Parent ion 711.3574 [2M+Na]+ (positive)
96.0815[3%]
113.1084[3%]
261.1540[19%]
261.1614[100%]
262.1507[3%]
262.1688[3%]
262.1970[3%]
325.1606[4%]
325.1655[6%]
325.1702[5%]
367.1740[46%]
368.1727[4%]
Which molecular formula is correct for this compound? C18H24N4O3. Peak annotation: 367.1740 C18H24N4NaO3+, 325.1655 C18H21N4O2+. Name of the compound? 1-{4-[(5-methyl-1,2,4-oxadiazol-3-yl)methyl]piperazin-1-yl}-2-(3-methylphenoxy)propan-1-one. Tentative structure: Cc1cccc(OC(C)C(=O)N2CCN(Cc3noc(C)n3)CC2)c1. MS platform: Bruker timsTOF Pro 2. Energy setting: 40 eV. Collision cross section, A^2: 275.0.
